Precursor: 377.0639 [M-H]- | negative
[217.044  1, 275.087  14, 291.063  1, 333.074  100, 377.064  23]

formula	C17H18N2O4S2
fragments	333.074 C16H17N2O2S2-; 275.087 C14H15N2O2S-
neutral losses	CO2 (carbon dioxide) to 333.074
smiles	O=C(O)c1csc(-c2cccc(CNC(=O)C3(O)CCSCC3)c2)n1
instrument	Bruker timsTOF Pro 2
collision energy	20 eV
ccs	184.6
